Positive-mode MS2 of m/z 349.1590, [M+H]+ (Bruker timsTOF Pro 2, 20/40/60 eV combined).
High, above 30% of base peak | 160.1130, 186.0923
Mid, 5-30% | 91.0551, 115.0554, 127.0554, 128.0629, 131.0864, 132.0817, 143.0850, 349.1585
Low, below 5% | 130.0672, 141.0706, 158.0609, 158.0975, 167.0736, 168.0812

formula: C18H24N2O3S
smiles: c1ccccc1C1=CCCN(C(=O)NCC2CCS(=O)(=O)CC2)C1
